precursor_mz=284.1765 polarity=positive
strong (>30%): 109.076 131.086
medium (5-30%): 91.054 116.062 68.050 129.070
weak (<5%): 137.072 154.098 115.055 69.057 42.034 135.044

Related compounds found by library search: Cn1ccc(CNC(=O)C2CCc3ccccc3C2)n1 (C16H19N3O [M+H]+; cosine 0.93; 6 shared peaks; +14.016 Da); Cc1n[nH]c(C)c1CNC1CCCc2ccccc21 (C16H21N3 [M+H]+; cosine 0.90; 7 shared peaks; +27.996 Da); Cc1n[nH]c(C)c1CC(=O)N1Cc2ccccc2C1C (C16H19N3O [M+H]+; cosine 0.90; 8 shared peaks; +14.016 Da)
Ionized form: [M+H]+
Which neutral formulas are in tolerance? C17H21N3O (+2.7 ppm), C15H26NO2P (-3.2 ppm), C9H25N5O3S (+5.0 ppm); 8 CHNOPSFCl formulas within 5 ppm
What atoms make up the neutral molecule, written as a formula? C17H21N3O
Marker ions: 91.054 = benzyl/tropylium
Contained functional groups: amide, benzene ring, pyrazole
SMILES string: C(=O)(Cc1c(C)n[nH]c1C)NC1CCc2cc(C)ccc21
MS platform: Orbitrap ID-X
Energy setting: 60% (normalized)
